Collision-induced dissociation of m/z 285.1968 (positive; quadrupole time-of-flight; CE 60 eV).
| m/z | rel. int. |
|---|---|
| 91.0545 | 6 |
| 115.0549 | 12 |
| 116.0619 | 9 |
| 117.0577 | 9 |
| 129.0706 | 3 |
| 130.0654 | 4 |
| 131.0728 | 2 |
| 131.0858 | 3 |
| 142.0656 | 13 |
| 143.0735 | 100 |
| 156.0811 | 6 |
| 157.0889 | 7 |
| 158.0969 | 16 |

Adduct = [M+H]+
Formula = C18H24N2O
Fragments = 158.0969 C11H12N+; 143.0735 C10H9N+; 142.0656 C10H8N+; 117.0577 C8H7N+; 115.0549 C9H7+
Groups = amide; benzene ring; indole
Smiles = CCC1(C(=O)NCCc2c[nH]c3cccc(C)c23)CCC1
